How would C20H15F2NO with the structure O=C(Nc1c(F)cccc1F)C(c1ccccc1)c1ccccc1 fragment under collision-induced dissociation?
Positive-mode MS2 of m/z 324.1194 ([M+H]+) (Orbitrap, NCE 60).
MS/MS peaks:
strong (>30%): 140.030 [C7H4F2N+] 218.078 [C13H10F2N+]
medium (5-30%): 152.062 165.070 [C13H9+] 167.085 [C13H11+]
weak (<5%): 118.041 [C8H6O+] 148.030 166.078 [C13H10+]
